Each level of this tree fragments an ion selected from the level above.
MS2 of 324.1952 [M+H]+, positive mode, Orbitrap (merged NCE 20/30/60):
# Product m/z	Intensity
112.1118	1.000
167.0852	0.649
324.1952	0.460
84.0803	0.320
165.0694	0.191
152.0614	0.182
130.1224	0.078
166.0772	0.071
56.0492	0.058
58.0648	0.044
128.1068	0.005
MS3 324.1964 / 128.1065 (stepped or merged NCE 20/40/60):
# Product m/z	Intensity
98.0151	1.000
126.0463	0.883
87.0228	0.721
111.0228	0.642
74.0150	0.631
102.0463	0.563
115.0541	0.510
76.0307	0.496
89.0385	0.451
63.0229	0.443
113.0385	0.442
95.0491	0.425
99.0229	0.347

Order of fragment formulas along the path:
C21H26NO2+, minus C14H12O gives C7H14NO+
FORMULA	C21H25NO2
SMILES	CCN1CCCC(OC(=O)C(c2ccccc2)c2ccccc2)C1
NAME	piperidolate
